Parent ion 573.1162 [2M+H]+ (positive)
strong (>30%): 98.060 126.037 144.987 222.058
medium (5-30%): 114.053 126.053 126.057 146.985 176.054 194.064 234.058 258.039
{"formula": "C12H15ClN2O2S", "groups": "amide, lactam, thiophene, aryl chloride", "name": "N-[2-(5-chlorothiophen-2-yl)ethyl]-6-oxopiperidine-3-carboxamide", "smiles": "c1(Cl)ccc(CCNC(=O)C2CCC(=O)NC2)s1", "instrument": "Bruker timsTOF Pro 2", "collision_energy": "60 eV", "ccs": "221.9"}
